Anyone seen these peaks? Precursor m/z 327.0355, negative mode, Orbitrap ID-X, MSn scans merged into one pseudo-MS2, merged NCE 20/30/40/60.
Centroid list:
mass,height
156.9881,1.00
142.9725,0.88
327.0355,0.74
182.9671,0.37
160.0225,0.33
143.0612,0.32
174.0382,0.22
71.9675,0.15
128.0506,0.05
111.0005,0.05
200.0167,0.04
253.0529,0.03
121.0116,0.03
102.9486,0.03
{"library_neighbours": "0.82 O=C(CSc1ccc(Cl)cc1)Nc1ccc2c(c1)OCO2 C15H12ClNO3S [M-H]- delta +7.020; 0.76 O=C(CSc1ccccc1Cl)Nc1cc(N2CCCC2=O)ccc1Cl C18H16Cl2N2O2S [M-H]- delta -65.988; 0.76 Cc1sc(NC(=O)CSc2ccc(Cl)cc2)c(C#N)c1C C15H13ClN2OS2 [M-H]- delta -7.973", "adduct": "[M-H]-", "formula": "C17H13ClN2OS", "fragments": "200.0167 C11H6NOS-, 182.9671 C8H4ClOS-, 156.9881 C7H6ClS-, 143.0612 C9H7N2-, 142.9725 C6H4ClS-, 128.0506 C9H6N-, 111.0005 C6H4Cl-, 71.9675 C2OS-", "rdbe": "12", "smiles": "O=C(CSc1ccc(Cl)cc1)Nc1cccc2ncccc12"}
